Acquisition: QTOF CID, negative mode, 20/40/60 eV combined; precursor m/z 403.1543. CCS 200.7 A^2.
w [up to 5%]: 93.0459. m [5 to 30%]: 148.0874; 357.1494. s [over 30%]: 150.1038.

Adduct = [M+HCOO]-
Neutral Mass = 358.1560
Formula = C19H23ClN4O
Fragments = 357.1494 C19H22ClN4O-, 150.1038 C8H12N3-, 148.0874 C8H10N3-
Neutral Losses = CH2O2 (formic acid from the adduct) to 357.1494
Smiles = C1CC(c2ccn[nH]2)CCN1C(=O)NC1CC(c2ccc(Cl)cc2)C1
